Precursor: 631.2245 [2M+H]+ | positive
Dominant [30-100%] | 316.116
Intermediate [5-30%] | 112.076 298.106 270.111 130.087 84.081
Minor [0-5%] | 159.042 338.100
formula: C15H16F3NO3
fragments: 130.087 C6H12NO2+; 112.076 C6H10NO+; 84.081 C5H10N+
diagnostic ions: 84.081 = tetrahydropyridinium (piperidine type)
rdbe: 7
smiles: c1cc(CC(=O)N2CCCC(C(=O)O)C2)ccc1C(F)(F)F
instrument: Bruker timsTOF Pro 2
collision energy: stepped 20/40/60 eV
ccs: 226.1
